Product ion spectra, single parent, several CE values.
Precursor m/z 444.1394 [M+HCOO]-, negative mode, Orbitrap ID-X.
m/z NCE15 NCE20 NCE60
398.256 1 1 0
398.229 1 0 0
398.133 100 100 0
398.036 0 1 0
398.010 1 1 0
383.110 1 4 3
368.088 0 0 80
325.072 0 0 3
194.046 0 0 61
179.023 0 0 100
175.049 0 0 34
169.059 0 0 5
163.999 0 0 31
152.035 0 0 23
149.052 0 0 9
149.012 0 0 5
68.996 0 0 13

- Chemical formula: C18H20F3N3O4
- Write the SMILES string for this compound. O(C)c1cc(NC(=O)Cn2nc(C(F)(F)F)c3c2CCC3)cc(OC)c1OC
- What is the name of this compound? 2-[3-(trifluoromethyl)-5,6-dihydrocyclopenta[c]pyrazol-1(4H)-yl]-N-(3,4,5-trimethoxyphenyl)acetamide
